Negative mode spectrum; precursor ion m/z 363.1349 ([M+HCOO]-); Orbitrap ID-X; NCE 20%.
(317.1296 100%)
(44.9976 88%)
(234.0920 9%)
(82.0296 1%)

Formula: C20H18N2O2
Fragments: 317.1296 C20H17N2O2-; 234.0920 C16H12NO-
Neutral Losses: CH2O2 (formic acid from the adduct) to 317.1296
Rdbe: 13
Smiles: COc1cccc(-c2cc(C(=O)NC3CC3)c3ccccc3n2)c1
